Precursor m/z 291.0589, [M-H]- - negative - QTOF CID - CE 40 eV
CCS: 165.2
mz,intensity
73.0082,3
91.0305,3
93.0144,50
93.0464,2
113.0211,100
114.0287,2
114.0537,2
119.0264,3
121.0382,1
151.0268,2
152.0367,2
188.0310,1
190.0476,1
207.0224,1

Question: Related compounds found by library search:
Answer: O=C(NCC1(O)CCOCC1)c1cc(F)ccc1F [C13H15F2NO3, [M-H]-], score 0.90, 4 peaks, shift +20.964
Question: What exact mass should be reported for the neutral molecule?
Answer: 292.0659
Question: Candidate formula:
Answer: C14H10F2N2O3
Question: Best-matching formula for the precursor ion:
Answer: C14H9F2N2O3-
Question: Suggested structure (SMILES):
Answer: COC(=O)c1ccnc(NC(=O)c2ccc(F)c(F)c2)c1
